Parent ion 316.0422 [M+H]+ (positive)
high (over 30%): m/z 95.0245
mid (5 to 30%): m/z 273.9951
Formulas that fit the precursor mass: C13H12Cl2FN3O (+2.5 ppm), C11H17Cl2FNO2P (-2.8 ppm), C8H14FN3O5S2 (-3.1 ppm), C10H12ClF2NO6 (+8.9 ppm); 76 CHNOPSFCl formulas within 10 ppm. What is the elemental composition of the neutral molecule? C13H12Cl2FN3O. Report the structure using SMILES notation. CC(C)n1nccc1C(=O)Nc1cc(Cl)c(F)c(Cl)c1. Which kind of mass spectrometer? Bruker timsTOF Pro 2. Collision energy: stepped 20/40/60 eV. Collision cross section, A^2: 175.3.
